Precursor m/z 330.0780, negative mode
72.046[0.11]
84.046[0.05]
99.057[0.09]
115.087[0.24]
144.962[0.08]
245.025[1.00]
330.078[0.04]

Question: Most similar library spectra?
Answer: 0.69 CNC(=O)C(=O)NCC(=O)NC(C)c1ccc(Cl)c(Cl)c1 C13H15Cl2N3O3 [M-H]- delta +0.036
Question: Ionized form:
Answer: [M-H]-
Question: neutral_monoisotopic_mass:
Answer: 331.0854
Question: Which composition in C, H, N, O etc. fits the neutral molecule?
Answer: C14H19Cl2N3O2
Question: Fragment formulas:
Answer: 245.025 C10H11Cl2N2O-, 144.962 C6H3Cl2-, 115.087 C5H11N2O-, 99.057 C4H7N2O-, 84.046 C4H6NO-, 72.046 C3H6NO-
Question: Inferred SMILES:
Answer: N(C)C(=O)CCN(C)C(=O)NC(C)c1ccc(Cl)cc1Cl
Question: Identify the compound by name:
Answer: 3-({[(1S)-1-(2,4-dichlorophenyl)ethyl]carbamoyl}(methyl)amino)-N-methylpropanamide
Question: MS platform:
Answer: Bruker timsTOF Pro 2
Question: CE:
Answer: stepped 20/40/60 eV
Question: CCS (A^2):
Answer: 177.3
